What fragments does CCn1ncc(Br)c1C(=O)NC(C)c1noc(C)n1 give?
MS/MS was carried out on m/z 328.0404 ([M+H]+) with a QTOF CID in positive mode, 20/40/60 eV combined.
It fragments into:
Peak m/z | 111.056 | 116.934 | 117.930 | 146.956 | 172.935 | 200.966 | 215.977 | 244.009 | 328.041
intensity | 5 | 3 | 2 | 4 | 100 | 74 | 9 | 15 | 11
CCS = 167.4
